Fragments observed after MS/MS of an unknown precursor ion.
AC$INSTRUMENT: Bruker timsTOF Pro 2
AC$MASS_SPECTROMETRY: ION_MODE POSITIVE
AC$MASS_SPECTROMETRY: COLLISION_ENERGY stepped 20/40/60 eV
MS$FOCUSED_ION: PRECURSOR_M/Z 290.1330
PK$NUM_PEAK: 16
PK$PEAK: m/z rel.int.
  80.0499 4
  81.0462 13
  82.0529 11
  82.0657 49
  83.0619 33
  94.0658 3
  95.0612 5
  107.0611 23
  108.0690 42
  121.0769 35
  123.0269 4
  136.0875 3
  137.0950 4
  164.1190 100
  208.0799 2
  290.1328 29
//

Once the [M+H]+ adduct is accounted for, M = 290.1330 - 1.0073 = 289.1257 Da.
formula_candidates=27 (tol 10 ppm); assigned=C15H19N3OS; error=+2.9 ppm; rdbe=8
Fragments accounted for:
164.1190 C9H14N3+, loss of C6H6OS
121.0769 C7H9N2+, loss of C8H11NOS
108.0690 C6H8N2+, loss of C9H12NOS
107.0611 C6H7N2+, loss of C9H13NOS
83.0619 C4H7N2+, loss of C11H13NOS
82.0657 C5H8N+, loss of C10H12N2OS
81.0462 C4H5N2+, loss of C11H15NOS
Which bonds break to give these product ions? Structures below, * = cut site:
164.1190 *CCN1CC(n2cc(C)cn2)C1
121.0769 *CC(C*)n1cc(C)cn1
83.0619 *n1cc(C)cn1
82.0657 *CCN1CC(*)C1
So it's Cc1cnn(C2CN(CCS(=O)c3ccccc3)C2)c1, which fits C15H19N3OS.
